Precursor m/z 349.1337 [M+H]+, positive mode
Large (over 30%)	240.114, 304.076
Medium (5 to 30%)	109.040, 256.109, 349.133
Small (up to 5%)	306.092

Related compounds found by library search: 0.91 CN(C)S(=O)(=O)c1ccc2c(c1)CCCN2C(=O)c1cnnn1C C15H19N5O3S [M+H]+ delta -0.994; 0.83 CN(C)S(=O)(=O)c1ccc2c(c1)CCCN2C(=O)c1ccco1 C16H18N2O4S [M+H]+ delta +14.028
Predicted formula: C16H20N4O3S
Functional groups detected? amide; sulfonamide; benzene ring; pyrazole
In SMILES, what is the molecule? CN(C)S(=O)(=O)c1ccc2c(c1)CCCN2C(=O)c1ccnn1C
Identity: N,N-dimethyl-1-(1-methyl-1H-pyrazole-5-carbonyl)-1,2,3,4-tetrahydroquinoline-6-sulfonamide
Instrument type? Bruker timsTOF Pro 2
Which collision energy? 20 eV
CCS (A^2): 187.2
